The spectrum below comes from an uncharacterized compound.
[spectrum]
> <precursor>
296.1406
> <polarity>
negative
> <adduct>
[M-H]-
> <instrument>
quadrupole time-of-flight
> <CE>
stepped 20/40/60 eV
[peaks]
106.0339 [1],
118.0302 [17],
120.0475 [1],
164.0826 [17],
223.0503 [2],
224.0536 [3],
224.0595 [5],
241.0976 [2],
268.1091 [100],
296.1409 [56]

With [M-H]- as the ion type, we get M = 296.1406 + 1.0073 = 297.1479.
formula_candidates=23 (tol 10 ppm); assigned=C17H19N3O2; error=+0.5 ppm; rdbe=10
Product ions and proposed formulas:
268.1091 C15H14N3O2-, loss of ethylene (C2H4)
224.0595 C13H8N2O2-, loss of C4H10N
164.0826 C8H10N3O-, loss of C9H8O
118.0302 C7H4NO-, loss of C10H14N2O
Annotated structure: N-(3,4-dihydro-2H-1-benzopyran-4-yl)-2-(dimethylamino)pyridine-4-carboxamide (C17H19N3O2), CN(C)c1cc(C(=O)NC2CCOc3ccccc32)ccn1
The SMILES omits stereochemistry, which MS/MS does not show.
